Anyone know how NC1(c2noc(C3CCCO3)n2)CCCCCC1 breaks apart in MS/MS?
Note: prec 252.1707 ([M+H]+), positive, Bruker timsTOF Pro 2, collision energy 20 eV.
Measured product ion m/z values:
Masse 112.113, Int. 100 "C7H14N+"
Masse 137.108, Int. 28 "C8H13N2+"
Masse 235.145, Int. 22 "C13H19N2O2+"
Masse 95.087, Int. 6 "C7H11+"
Masse 252.171, Int. 2 "C13H22N3O2+"
Masse 71.051, Int. 2 "C4H7O+"
Collision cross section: 165.6
